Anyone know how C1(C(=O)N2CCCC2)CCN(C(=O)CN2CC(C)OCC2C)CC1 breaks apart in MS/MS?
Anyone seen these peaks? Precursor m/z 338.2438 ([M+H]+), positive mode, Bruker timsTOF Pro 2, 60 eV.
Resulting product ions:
70.0661 (154, C4H8N+), 72.0812 (21, C4H10N+), 84.0820 (26, C5H10N+), 85.0890 (27, C5H11N+), 86.0608 (42, C4H8NO+), 95.0737 (26, C6H9N+), 98.0970 (59, C6H12N+), 110.0972 (145, C7H12N+), 128.1076 (999, C7H14NO+)
Ion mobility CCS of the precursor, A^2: 181.3
